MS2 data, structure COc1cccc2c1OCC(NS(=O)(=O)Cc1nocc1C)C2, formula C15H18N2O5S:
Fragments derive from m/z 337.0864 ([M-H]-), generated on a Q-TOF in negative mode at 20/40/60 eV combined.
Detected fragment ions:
major [above 30% of base peak]: 148.053 [C9H8O2-], 337.085 [C15H17N2O5S-]
moderate [5-30%]: 98.061 [C5H8NO-], 121.030 [C7H5O2-], 163.064 [C9H9NO2-], 163.076 [C10H11O2-], 175.018 [C5H7N2O3S-], 273.125
CCS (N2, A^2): 188.9
